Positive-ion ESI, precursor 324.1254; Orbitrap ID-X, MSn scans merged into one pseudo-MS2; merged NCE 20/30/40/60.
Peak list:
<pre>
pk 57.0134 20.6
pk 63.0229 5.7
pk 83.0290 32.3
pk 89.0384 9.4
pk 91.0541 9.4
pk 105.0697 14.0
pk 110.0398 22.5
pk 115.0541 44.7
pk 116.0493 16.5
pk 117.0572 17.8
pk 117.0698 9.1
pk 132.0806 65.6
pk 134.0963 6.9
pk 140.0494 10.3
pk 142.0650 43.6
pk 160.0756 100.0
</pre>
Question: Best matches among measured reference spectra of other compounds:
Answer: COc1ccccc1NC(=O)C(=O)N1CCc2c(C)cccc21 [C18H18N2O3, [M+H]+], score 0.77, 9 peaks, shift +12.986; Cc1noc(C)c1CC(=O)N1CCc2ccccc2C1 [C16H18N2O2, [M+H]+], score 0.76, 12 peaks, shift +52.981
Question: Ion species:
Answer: [M+H]+
Question: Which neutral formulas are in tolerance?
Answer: C10H22N5O3PS (+0.1 ppm), C13H19F2NO6 (+0.2 ppm), C17H14FN5O (-0.4 ppm); 23 CHNOPSFCl formulas within 5 ppm
Question: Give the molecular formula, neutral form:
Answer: C17H14FN5O
Question: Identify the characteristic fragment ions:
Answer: 91.0541 = benzyl/tropylium
Question: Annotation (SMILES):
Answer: O=C(c1nnn(-c2ccc(F)cc2)n1)N1CCc2ccccc2C1
